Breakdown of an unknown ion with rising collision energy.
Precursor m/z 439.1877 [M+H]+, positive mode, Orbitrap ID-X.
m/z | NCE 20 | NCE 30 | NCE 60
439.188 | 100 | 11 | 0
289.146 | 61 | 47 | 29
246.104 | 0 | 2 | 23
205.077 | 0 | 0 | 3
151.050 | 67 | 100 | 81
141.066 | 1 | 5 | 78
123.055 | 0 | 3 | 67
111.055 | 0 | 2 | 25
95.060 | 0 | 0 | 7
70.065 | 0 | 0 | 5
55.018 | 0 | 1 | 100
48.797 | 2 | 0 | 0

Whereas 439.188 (C22H24FN6O3+) is the most intense fragment under gentle conditions, 55.018 (C3H3O+) prevails under harsh ones.
FRAGMENTS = 289.146 C15H18FN4O+; 246.104 C13H13FN3O+; 151.050 C7H7N2O2+; 123.055 C6H7N2O+; 111.055 C5H7N2O+; 55.018 C3H3O+
FORMULA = C22H23FN6O3
SMILES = COc1ccc(-c2ncnc(N3CCN(C(=O)Cn4cnc(C)cc4=O)CC3)c2F)cc1
